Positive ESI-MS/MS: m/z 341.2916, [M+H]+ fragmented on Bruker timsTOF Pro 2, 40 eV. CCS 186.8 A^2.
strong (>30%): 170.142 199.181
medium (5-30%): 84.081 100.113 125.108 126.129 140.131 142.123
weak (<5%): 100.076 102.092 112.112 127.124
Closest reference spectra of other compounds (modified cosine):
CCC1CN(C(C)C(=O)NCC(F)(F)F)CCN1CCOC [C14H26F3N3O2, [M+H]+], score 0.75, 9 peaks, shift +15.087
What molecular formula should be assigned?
C18H36N4O2
What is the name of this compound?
2-[3-ethyl-4-(2-hydroxypropyl)piperazin-1-yl]-1-(4-ethylpiperazin-1-yl)propan-1-one
Structure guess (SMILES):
CCC1CN(C(C)C(=O)N2CCN(CC)CC2)CCN1CC(C)O
